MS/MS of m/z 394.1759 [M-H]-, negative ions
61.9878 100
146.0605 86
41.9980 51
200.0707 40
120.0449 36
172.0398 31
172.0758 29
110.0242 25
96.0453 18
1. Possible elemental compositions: C22H25N3O4 (-3.4 ppm), C18H21N9O2 (+3.4 ppm), C19H35Cl2NOS (+3.9 ppm); 43 CHNOPSFCl formulas within 5 ppm
2. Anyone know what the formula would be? C22H25N3O4
3. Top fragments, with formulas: 200.0707 C12H10NO2-, 172.0398 C10H6NO2-, 146.0605 C9H8NO-, 120.0449 C7H6NO-, 41.9980 CNO-
4. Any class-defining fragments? 41.9980 = cyanate
5. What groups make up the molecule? amide, benzene ring, piperidine, pyrrolidine, furan
6. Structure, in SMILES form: O=C(NC1CCN(C(=O)c2ccoc2)CC1)C1CCCN1C(=O)c1ccccc1
7. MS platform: Orbitrap ID-X
8. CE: 45% (normalized)
